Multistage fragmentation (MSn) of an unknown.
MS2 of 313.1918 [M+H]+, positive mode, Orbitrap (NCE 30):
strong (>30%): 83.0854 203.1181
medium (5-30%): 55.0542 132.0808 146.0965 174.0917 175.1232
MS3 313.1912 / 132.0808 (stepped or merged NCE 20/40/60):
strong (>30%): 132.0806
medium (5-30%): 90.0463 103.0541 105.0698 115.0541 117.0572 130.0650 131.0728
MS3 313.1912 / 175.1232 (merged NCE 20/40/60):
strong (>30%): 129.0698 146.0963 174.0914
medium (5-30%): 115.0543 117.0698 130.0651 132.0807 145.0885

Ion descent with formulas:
C19H25N2O2+, minus C10H15NO2 gives C9H10N+
C19H25N2O2+, minus C8H10O2 gives C11H15N2+
From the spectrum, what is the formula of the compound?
C19H24N2O2
Proposed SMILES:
O=C(C1CCCCC1)N1CC(=O)N2CCc3ccccc3C2C1
Can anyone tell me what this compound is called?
Praziquantel
